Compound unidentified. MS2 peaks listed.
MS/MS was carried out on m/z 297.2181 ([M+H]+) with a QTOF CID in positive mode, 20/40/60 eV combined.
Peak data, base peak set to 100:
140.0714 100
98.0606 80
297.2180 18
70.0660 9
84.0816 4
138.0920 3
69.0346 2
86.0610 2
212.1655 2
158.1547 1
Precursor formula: C16H29N2O3+
m/z 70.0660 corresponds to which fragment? C4H8N+
What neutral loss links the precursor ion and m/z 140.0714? C9H19NO
State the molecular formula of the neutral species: C16H28N2O3
Sum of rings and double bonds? 4
Output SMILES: CC(C)COC1CCN(C(=O)CCN2CCCC2=O)CC1
